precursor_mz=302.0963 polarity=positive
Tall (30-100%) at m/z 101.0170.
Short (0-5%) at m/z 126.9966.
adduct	[M+H]+
candidate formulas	C9H21Cl2N5S (-1.5 ppm), C15H15N3O2S (+1.7 ppm), C20H12FNO (-4.2 ppm), C12H13F2N3O4 (+5.4 ppm), C9H20ClN3O4S (+9.0 ppm); 45 CHNOPSFCl formulas within 10 ppm
formula	C15H15N3O2S
fragments	126.9966 C4H3N2OS+; 101.0170 C3H5N2S+
smiles	C#CCOc1ccc(CCNC(=O)Nc2nccs2)cc1
instrument	Bruker timsTOF Pro 2
collision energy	40 eV
ccs	161.5
